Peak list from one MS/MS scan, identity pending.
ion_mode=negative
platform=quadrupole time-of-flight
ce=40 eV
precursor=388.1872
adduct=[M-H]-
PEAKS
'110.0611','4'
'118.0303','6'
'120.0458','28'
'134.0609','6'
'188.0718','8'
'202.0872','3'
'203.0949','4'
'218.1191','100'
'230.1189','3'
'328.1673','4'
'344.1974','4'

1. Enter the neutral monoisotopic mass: 389.1951
2. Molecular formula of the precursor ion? C20H26N3O5-
3. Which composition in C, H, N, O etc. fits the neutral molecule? C20H27N3O5
4. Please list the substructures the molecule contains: carboxylic acid, amide, methoxy, urea, benzene ring, piperidine, pyrrolidine
5. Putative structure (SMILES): COc1ccc(C(NC(=O)C2CCCN(C(=O)N3CCCC3)C2)C(=O)O)cc1
